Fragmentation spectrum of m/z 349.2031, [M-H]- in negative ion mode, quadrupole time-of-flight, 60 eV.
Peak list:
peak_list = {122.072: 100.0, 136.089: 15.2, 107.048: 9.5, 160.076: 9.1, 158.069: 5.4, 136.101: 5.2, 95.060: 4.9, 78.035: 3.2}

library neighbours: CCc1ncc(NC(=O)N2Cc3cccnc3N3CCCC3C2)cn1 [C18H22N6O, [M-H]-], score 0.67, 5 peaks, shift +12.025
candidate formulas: C17H31FO6 (-0.3 ppm), C21H34S2 (+0.5 ppm), C21H26N4O (-0.8 ppm), C18H32F2O2S (+3.6 ppm), C15H28F2N4O3 (-7.3 ppm); 26 CHNOPSFCl formulas within 10 ppm
formula: C21H26N4O
fragments: 160.076 C10H10NO-; 136.089 C7H10N3-; 122.072 C6H8N3-; 95.060 C5H7N2-; 78.035 C5H4N-
groups: amide; benzene ring; piperidine; pyrimidine
smiles: CCc1cc(N2CCCC(NC(=O)c3cccc4c3CCC4)C2)ncn1
